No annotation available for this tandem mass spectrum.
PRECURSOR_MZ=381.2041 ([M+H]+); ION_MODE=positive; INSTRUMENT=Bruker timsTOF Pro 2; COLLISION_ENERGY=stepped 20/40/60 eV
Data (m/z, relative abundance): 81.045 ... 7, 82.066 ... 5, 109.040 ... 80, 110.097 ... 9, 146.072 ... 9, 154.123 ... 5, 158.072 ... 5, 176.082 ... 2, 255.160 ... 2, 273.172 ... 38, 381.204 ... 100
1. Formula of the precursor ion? C20H25N6O2+
2. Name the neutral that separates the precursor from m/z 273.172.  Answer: C5H4N2O
3. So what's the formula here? C20H24N6O2
4. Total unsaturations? 12
5. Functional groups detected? amide, aniline nitrogen, nitrile, pyridine, piperidine, imidazole
6. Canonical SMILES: Cc1nc(C(=O)N2CCC(C3OCCC3Nc3ccc(C#N)cn3)CC2)c[nH]1
